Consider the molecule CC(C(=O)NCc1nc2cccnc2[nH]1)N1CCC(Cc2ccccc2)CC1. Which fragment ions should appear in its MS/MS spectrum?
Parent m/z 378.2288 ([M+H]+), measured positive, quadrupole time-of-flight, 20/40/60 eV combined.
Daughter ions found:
M/Z  RA  Ion
84.082  4  C5H10N+
91.055  10  C7H7+
96.081  2  C6H10N+
110.098  3  C7H12N+
117.070  3  C9H9+
120.056  2  C6H6N3+
147.067  13  C7H7N4+
176.144  2  C12H18N+
202.160  100  C14H20N+
203.093  3  C10H11N4O+
378.229  49  C22H28N5O+
